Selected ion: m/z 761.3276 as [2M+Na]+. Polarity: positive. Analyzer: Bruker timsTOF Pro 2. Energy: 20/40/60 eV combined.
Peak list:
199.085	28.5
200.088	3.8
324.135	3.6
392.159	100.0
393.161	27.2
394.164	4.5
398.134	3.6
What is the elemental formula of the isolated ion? C40H46N6NaO8+. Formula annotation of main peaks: 392.159 C20H23N3NaO4+, 324.135 C18H18N3O3+, 199.085 C10H12N2NaO+. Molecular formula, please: C20H23N3O4. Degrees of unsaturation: 11. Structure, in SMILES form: c1(NC(=O)c2[nH]c(C)c(C(=O)OCC)c2C)cccc(N2CCCC2=O)c1.
